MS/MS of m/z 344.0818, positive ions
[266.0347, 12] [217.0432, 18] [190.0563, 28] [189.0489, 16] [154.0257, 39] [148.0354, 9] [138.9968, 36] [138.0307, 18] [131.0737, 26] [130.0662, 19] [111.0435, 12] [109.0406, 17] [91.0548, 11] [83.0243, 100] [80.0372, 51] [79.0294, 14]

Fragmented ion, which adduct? [M+H]+. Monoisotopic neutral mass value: 343.0739. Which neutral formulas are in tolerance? C8H18F4N3O3PS (+0.8 ppm), C15H13N5O3S (+1.8 ppm), C20H10FN3O2 (-3.4 ppm), C12H15Cl2N7O (+8.8 ppm); 94 CHNOPSFCl formulas within 10 ppm. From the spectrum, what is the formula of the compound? C15H13N5O3S. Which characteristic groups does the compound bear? amide, nitro, benzene ring, pyrazole, thiazole. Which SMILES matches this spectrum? c1(Cc2csc(NC(=O)c3c([N+](=O)[O-])cnn3C)n2)ccccc1. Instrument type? Bruker timsTOF Pro 2. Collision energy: 40 eV. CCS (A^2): 175.7.
